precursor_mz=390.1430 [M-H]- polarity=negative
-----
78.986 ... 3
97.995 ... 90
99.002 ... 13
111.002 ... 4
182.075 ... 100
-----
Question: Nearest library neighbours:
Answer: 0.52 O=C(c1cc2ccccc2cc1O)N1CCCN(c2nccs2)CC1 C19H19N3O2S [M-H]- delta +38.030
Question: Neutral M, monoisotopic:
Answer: 391.1501
Question: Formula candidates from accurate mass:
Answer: C18H25N5OS2 (+0.6 ppm), C12H27FN3O8P (-4.4 ppm), C20H23F2N3OS (-6.9 ppm); 108 CHNOPSFCl formulas within 10 ppm
Question: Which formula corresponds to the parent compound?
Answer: C18H25N5OS2
Question: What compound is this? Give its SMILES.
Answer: CCC1CCc2nc(NC(=O)N3CCCN(c4nccs4)CC3)sc2C1
Question: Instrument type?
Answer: Bruker timsTOF Pro 2
Question: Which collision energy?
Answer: 40 eV
Question: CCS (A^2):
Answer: 203.4
